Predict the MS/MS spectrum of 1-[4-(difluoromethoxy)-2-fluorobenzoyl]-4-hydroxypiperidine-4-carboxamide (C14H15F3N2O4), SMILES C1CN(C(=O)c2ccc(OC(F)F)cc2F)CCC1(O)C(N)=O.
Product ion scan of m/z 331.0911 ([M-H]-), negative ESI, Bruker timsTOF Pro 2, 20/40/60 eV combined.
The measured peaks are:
331.091	100	C14H14F3N2O4-
236.073	41	C12H11FNO3-
204.028	39	C8H5F3NO2-
154.031	7	C7H5FNO2-
161.022	7	C7H4F3O-
311.085	6	C14H13F2N2O4-
275.065	4	C11H10F3N2O3-
111.025	4	C6H4FO-
263.083	3	C13H12FN2O3-
141.015	3
91.019	3	C6H3O-
286.071	3	C13H11F3NO3-
268.080	3
